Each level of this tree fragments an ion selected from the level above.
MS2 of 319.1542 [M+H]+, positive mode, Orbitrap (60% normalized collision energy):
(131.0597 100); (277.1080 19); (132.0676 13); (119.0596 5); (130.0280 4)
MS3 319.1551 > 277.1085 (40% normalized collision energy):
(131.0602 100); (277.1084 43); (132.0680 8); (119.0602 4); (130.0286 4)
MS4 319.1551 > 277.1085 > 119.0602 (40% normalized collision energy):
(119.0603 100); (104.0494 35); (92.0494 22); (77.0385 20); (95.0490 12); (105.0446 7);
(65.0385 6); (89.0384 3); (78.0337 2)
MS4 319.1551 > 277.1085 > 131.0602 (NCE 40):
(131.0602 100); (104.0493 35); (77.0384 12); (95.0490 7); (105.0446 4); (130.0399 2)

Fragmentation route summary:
C19H19N4O+ -(C3H6)-> C16H13N4O+ -(C9H6N2O)-> C7H7N2+
C19H19N4O+ -(C3H6)-> C16H13N4O+ -(C8H6N2O)-> C8H7N2+
formula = C19H18N4O
smiles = c1cc2c(cc1CNC(=O)c1ccc(C#N)cc1)ncn2C(C)C
name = 4-CYANO-N-{[1-(PROPAN-2-YL)-1H-1,3-BENZODIAZOL-5-YL]METHYL}BENZAMIDE
